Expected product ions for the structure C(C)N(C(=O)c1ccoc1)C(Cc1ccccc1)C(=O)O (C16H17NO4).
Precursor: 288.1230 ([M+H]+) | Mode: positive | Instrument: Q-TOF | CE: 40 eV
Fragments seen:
strong (>30%): 95.014 148.113
medium (5-30%): 120.079 121.086 193.083
CCS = 234.7
